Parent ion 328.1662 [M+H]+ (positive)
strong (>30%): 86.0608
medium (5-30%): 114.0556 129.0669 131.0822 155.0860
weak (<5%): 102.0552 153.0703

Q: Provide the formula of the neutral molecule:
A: C18H21N3O3
Q: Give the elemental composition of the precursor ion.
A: C18H22N3O3+
Q: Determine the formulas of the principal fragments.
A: 155.0860 C12H11+; 131.0822 C5H11N2O2+; 86.0608 C4H8NO+
Q: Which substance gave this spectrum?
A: N4-[2-(naphthalen-1-yl)ethyl]morpholine-2,4-dicarboxamide
Q: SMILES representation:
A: NC(=O)C1CN(C(=O)NCCc2cccc3ccccc23)CCO1
Q: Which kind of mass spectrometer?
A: Bruker timsTOF Pro 2
Q: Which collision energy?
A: 40 eV
Q: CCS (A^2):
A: 168.7
